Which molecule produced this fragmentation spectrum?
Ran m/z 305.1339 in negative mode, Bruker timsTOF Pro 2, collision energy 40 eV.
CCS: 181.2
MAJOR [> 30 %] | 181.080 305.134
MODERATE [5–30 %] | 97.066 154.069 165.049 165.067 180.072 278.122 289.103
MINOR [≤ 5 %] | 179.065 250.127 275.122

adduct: [M-H]-
neutral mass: 306.1402
fragments: 289.103 C15H17N2O2S-; 278.122 C15H20NO2S-; 275.122 C15H19N2OS-; 181.080 C9H13N2S-; 180.072 C9H12N2S-; 165.049 C8H9N2S-; 154.069 C8H12NS-; 97.066 C6H9O-
neutral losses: CHN (hydrogen cyanide) to 278.122, CH2O (formaldehyde) to 275.122
formula: C16H22N2O2S
rdbe: 7
groups: amide; thiazole
smiles: C=CC1OCCC1C(=O)Nc1nc2c(s1)CCCC2(C)C
